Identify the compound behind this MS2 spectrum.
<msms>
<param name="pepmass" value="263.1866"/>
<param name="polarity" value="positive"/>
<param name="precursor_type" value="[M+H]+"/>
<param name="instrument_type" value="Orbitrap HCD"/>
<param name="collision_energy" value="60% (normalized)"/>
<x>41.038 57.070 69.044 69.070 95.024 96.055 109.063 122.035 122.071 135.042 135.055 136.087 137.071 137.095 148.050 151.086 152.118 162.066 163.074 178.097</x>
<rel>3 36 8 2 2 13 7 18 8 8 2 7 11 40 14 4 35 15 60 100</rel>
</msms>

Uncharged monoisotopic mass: 262.1794
The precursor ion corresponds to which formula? C14H23N4O+
Identify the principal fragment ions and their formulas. 178.097 C9H12N3O+; 163.074 C8H9N3O+; 162.066 C8H8N3O+; 152.118 C8H14N3+; 148.050 C7H6N3O+; 137.095 C7H11N3+; 122.035 C5H4N3O+; 57.070 C4H9+
Give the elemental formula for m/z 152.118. C8H14N3+
How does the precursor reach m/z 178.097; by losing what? C5H11N
Which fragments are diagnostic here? 57.070 = butyl cation
What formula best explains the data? C14H22N4O
Total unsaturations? 6
Substructures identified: urea; pyrimidine
Enter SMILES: CC1CC(NC(=O)Nc2cnc(C(C)(C)C)nc2)C1
